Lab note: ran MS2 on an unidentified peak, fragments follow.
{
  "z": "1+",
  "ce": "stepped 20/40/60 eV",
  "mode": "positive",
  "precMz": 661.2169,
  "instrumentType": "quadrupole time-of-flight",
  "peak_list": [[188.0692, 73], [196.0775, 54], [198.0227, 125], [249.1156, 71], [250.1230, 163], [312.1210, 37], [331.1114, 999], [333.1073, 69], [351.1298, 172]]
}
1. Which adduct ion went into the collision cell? [2M+H]+
2. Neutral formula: C17H18N2O3S
3. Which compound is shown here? 4-methyl-2-(4-methyl-2,3-dihydro-1H-indole-1-carbonyl)benzene-1-sulfonamide
4. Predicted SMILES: Cc1ccc(S(N)(=O)=O)c(C(=O)N2CCc3c(C)cccc32)c1
